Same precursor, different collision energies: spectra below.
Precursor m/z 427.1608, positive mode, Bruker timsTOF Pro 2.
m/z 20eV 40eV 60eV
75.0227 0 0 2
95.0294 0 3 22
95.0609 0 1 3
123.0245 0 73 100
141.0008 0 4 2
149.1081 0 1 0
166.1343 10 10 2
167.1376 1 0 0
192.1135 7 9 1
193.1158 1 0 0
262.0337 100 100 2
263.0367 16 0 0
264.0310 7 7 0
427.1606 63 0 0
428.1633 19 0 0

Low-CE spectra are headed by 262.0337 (C13H9FNO2S+); high-CE spectra are headed by 123.0245 (C7H4FO+).
adduct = [M+H]+
fragments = 262.0337 C13H9FNO2S+; 166.1343 C9H16N3+; 123.0245 C7H4FO+; 95.0294 C6H4F+
formula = C22H23FN4O2S
smiles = Cc1cc(NC(=O)c2cccc(F)c2)sc1C(=O)N1CCCC(c2ccnn2C)C1
name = 3-fluoro-N-{4-methyl-5-[3-(1-methyl-1H-pyrazol-5-yl)piperidine-1-carbonyl]thiophen-2-yl}benzamide
